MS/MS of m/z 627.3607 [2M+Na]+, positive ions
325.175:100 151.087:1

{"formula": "C15H22N6O", "fragments": "325.175 C15H22N6NaO+", "smiles": "CC(C)c1cc(C(=O)N2CCCCC2c2nc[nH]n2)nn1C", "instrument": "Bruker timsTOF Pro 2", "collision_energy": "60 eV", "ccs": "255.0"}
